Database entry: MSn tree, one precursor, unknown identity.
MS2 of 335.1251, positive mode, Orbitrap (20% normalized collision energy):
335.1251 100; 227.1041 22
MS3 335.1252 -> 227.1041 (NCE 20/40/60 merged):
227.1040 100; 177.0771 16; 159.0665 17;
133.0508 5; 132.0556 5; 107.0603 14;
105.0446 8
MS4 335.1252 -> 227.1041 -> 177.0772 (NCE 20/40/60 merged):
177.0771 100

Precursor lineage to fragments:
C17H15N6O2+ -(C6H4O2)-> C11H11N6+
ADDUCT: [M+H]+
FORMULA: C17H14N6O2
SMILES: Cn1nccc1-c1ccnc2nc(C3COc4ccccc4O3)nn12
